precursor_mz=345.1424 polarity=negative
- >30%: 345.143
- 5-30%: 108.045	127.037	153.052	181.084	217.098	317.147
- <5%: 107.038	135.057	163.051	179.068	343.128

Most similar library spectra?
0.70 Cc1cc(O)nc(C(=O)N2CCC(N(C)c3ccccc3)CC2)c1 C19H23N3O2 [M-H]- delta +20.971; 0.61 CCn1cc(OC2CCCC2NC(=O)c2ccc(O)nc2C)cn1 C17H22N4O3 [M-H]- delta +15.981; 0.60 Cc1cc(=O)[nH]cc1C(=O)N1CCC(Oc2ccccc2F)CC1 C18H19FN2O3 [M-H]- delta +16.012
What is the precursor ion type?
[M-H]-
Candidate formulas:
C19H20F2N2O2 (+1.1 ppm), C13H26Cl2F2N4 (-1.7 ppm), C24H23Cl (+2.4 ppm), C9H21F3N8OS (-4.2 ppm), C18H28Cl2O2 (+8.8 ppm); 65 CHNOPSFCl formulas within 10 ppm
Write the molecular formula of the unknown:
C19H20F2N2O2
Major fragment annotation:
317.147 C18H19F2N2O-, 217.098 C12H13N2O2-, 181.084 C11H11F2-, 127.037 C7H5F2-, 108.045 C6H6NO-
Suggested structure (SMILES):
C1(Cc2ccc(F)c(F)c2)CCN(C(=O)c2cc(C)nc(O)c2)CC1
MS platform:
Bruker timsTOF Pro 2
CE:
40 eV
Collision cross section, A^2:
193.8
